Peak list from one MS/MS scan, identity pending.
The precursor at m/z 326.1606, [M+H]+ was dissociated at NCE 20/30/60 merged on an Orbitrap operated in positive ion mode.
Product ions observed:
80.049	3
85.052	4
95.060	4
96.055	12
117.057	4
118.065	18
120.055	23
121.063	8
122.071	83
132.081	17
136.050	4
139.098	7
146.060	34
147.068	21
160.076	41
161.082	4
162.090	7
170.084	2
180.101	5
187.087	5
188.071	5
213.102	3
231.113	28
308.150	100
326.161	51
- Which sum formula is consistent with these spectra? C17H19N5O2
- SMILES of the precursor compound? Cn1ccc2c(OCC(=O)NCCNc3ncccn3)cccc21
- What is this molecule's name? 2-[(1-methyl-1H-indol-4-yl)oxy]-N-[2-(2-pyrimidinylamino)ethyl]acetamide
